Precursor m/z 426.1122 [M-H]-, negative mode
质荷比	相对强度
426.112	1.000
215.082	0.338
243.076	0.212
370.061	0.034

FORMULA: C21H21N3O5S
FRAGMENTS: 370.061 C18H14N2O5S-; 243.076 C13H11N2O3-; 215.082 C12H11N2O2-
SMILES: COc1ccc(-c2c(C)noc2NC(C)=O)cc1S(=O)(=O)N1CCc2ccccc21
NAME: N-{4-[3-(2,3-DIHYDRO-1H-INDOLE-1-SULFONYL)-4-METHOXYPHENYL]-3-METHYL-1,2-OXAZOL-5-YL}ACETAMIDE
INSTRUMENT: Orbitrap ID-X
COLLISION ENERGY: 20% (normalized)
